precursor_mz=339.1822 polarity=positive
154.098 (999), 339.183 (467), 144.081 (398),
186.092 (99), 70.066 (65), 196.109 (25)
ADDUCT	[M+H]+
NEUTRAL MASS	338.1743
FORMULA	C19H22N4O2
DIAGNOSTIC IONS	70.066 = pyrrolinium (proline/pyrrolidine immonium)
SMILES	Cc1nc(C2CCCN2C(=O)CCc2c[nH]c3c(C)cccc23)no1
INSTRUMENT	Bruker timsTOF Pro 2
COLLISION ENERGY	20 eV
CCS	174.2
